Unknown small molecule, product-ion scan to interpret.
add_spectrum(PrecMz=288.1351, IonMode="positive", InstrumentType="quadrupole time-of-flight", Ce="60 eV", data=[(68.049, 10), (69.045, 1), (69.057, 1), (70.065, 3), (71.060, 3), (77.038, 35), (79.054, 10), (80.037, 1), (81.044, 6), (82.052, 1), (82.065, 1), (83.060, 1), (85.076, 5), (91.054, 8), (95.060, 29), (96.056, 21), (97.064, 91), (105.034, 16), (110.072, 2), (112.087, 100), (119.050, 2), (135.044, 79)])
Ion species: [M+H]+. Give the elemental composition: C15H17N3O3. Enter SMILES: c1cc(CCC(=O)Nc2cc(C)nn2C)cc2c1OCO2.
